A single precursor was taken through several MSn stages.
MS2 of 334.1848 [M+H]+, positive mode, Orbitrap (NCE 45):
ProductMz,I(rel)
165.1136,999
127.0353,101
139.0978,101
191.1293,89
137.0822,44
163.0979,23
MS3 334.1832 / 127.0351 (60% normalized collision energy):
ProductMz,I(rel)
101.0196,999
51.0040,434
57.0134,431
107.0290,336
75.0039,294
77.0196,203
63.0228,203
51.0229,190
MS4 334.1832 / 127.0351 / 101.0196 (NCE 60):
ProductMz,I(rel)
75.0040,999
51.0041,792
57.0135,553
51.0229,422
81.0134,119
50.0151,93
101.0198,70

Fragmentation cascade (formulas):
C17H22F2N5+, minus C10H17N5 gives C7H5F2+, minus C2H2 gives C5H3F2+
{"formula": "C17H21F2N5", "smiles": "CCNc1ccnc(N2CCN(Cc3ccc(F)c(F)c3)CC2)n1"}
